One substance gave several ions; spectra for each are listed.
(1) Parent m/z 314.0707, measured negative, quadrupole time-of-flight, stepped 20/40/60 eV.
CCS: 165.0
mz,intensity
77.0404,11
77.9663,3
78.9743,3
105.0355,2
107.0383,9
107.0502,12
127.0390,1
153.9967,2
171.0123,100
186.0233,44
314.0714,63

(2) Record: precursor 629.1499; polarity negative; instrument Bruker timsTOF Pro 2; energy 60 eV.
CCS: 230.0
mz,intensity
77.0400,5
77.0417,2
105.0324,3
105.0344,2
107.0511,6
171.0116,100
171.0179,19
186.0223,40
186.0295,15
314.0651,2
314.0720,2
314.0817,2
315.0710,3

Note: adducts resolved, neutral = 315.0780 from 314.0707 as [M-H]-; 315.0786 from 629.1499 as [2M-H]-.
1. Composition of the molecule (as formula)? C13H17NO6S
2. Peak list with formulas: from the [2M-H]- precursor, 186.0223 C7H8NO3S-; 171.0116 C7H7O3S-; 107.0511 C7H7O-; 77.0400 C6H5-
3. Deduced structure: COc1ccccc1S(=O)(=O)NC1(C(=O)O)CCOCC1
